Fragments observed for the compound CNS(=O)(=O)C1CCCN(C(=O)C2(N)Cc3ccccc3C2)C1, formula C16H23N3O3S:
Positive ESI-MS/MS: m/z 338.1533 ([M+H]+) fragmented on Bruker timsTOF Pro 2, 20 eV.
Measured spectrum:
* [84.0816,0.02]
* [132.0818,0.54]
* [143.0501,0.02]
* [179.0856,1.00]
* [181.0822,0.07]
* [205.0642,0.02]
* [338.1539,0.20]
